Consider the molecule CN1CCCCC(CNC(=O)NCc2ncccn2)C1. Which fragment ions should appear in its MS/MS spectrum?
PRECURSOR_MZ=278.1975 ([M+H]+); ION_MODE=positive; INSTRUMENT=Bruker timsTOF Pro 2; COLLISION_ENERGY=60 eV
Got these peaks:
81.045 (100, C4H5N2+), 82.029 (7, C4H4NO+), 82.067 (7, C5H8N+), 83.061 (22, C4H7N2+), 84.081 (8, C5H10N+), 93.045 (94, C5H5N2+), 93.070 (15, C7H9+), 94.066 (10, C6H8N+), 95.086 (14, C7H11+), 96.045 (24, C5H6NO+), 96.081 (16, C6H10N+), 110.071 (58, C5H8N3+), 124.112 (43, C8H14N+), 126.128 (60, C8H16N+), 136.050 (24, C6H6N3O+), 169.134 (56, C9H17N2O+)
